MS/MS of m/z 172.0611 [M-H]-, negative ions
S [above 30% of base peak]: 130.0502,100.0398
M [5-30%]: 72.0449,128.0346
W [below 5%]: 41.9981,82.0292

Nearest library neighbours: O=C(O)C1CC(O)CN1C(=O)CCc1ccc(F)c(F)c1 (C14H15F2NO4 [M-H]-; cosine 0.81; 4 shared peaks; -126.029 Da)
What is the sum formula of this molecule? C7H11NO4
What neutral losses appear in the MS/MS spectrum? C2H2O (ketene) to 130.0502
Diagnostic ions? 41.9981 = cyanate
What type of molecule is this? Organic acids and derivatives > Carboxylic acids and derivatives > Amino acids, peptides, and analogues
Suggested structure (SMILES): CC(=O)N1CC(O)CC1C(=O)O
Which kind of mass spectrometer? Orbitrap ID-X
Which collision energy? 30% (normalized)
